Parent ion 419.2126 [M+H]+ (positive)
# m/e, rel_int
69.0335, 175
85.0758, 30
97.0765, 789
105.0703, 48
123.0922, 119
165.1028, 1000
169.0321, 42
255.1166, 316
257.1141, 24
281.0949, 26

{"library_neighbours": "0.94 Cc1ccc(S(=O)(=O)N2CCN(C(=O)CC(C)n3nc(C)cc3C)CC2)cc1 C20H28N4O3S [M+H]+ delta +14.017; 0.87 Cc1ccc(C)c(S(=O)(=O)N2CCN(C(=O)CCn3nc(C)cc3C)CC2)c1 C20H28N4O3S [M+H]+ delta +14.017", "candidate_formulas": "C14H30N10OS2 (+1.9 ppm), C12H32FN8O3PS (+3.2 ppm), C21H30N4O3S (+3.5 ppm), C18H32ClFN6S (-6.8 ppm), C15H33ClF2N6OS (-9.5 ppm); 117 CHNOPSFCl formulas within 10 ppm", "formula": "C21H30N4O3S", "precursor_ion": "C21H31N4O3S+", "rdbe": "9", "groups": "amide, sulfonamide, benzene ring, piperazine, pyrazole", "smiles": "Cc1cc(C)n(C(C)CC(=O)N2CCN(S(=O)(=O)c3ccc(C)c(C)c3)CC2)n1", "instrument": "Bruker timsTOF Pro 2", "collision_energy": "40 eV", "ccs": "199.3"}
